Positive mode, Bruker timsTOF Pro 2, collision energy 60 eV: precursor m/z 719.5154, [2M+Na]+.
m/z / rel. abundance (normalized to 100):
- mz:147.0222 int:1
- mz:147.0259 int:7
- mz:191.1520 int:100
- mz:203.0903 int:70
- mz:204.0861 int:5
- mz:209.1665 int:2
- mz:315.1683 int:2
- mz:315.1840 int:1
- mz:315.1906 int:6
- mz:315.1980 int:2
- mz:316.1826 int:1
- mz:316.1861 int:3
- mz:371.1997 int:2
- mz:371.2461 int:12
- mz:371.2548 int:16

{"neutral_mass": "348.2638", "fragments": "203.0903 C8H12N4NaO+, 191.1520 C10H20N2Na+, 147.0259 C4H4N4NaO+", "formula": "C18H32N6O", "rdbe": "6", "groups": "tertiary amine, urea", "smiles": "CC(C)(C)n1ncnc1CNC(=O)N1CCCN(C2CCCC2)CC1", "name": "N-[(1-tert-butyl-1H-1,2,4-triazol-5-yl)methyl]-4-cyclopentyl-1,4-diazepane-1-carboxamide"}
